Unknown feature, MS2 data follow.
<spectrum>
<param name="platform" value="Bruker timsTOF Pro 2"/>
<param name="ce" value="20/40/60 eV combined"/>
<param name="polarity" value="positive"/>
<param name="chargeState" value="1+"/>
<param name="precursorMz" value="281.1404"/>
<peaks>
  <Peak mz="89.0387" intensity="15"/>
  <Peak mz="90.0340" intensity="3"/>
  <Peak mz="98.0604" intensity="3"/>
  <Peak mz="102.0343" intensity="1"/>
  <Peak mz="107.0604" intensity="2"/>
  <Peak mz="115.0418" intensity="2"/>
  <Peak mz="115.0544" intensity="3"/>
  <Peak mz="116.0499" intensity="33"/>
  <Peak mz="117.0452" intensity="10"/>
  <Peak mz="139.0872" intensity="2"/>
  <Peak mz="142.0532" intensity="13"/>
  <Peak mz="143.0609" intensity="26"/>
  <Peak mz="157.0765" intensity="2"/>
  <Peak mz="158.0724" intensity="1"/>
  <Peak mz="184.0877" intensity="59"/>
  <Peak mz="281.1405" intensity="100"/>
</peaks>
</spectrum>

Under [M+H]+, neutral M equals 281.1404 - 1.0073 = 280.1331 Da.
Searched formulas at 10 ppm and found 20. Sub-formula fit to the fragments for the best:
C13H17FN4O2 -1.5 ppm, 67%
C16H16N4O +2.5 ppm, 100%
C9H13FN10 +8.0 ppm, 97%
C13H20N4OS -9.5 ppm, 67%
Most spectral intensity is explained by C16H16N4O; it sits at +2.5 ppm with RDBE 11.
Interpretation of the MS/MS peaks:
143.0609 C9H7N2+, loss of C7H10N2O
142.0532 C9H6N2+, loss of C7H11N2O
117.0452 C7H5N2+, loss of C9H12N2O
90.0340 C6H4N+, loss of C10H13N3O
Candidate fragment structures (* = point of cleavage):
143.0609 *c1ccc(-n2cccn2)cc1
142.0532 *c1ccc(-n2cccn2)cc1
Formula C16H16N4O - structure CCc1cc(Oc2ccc(-n3cccn3)cc2)nc(C)n1.
